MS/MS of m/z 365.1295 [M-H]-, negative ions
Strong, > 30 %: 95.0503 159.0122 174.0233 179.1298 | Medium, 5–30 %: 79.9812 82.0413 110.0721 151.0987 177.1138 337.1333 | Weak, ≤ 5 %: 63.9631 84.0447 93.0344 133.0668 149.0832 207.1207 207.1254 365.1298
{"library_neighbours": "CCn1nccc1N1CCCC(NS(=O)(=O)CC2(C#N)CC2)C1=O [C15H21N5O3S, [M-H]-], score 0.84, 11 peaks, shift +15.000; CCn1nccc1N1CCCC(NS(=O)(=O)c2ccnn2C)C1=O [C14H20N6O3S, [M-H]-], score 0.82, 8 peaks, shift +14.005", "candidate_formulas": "C16H22N4O4S (+1.6 ppm), C8H22Cl2F2N10 (-1.7 ppm), C14H25ClFN4O2P (-5.4 ppm); 93 CHNOPSFCl formulas within 10 ppm", "formula": "C16H22N4O4S", "fragments": "174.0233 C6H8NO3S-, 159.0122 C6H7O3S-, 95.0503 C6H7O-", "groups": "lactam; sulfonamide; furan; pyrazole", "smiles": "CCn1nccc1N1CCCC(NS(=O)(=O)c2cc(C)oc2C)C1=O", "instrument": "Bruker timsTOF Pro 2", "collision_energy": "40 eV", "ccs": "183.9"}
